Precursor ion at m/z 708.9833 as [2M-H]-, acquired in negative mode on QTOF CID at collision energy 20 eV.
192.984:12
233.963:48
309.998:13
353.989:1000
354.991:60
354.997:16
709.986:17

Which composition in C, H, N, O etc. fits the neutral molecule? C11H14ClNO6S2
Molecular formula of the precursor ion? C22H27Cl2N2O12S4-
SMILES: CC(CS(C)(=O)=O)NS(=O)(=O)c1cc(Cl)cc(C(=O)O)c1
